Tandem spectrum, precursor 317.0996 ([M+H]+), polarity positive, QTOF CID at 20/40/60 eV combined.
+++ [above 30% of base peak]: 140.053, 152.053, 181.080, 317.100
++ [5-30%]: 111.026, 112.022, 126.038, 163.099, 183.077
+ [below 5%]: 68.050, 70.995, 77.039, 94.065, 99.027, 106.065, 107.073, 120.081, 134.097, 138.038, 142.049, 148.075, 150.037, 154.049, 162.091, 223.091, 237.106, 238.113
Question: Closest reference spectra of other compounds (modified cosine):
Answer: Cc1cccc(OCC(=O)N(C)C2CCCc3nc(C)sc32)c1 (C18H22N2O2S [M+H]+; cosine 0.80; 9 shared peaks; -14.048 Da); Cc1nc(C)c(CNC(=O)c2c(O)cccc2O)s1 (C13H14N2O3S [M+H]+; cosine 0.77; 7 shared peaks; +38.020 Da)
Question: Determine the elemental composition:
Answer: C13H20N2O3S2
Question: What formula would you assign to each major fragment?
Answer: 181.080 C9H13N2S+; 152.053 C8H10NS+; 140.053 C7H10NS+
Question: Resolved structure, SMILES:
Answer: Cc1nc2c(s1)C(N(C)C(=O)C(C)S(C)(=O)=O)CCC2
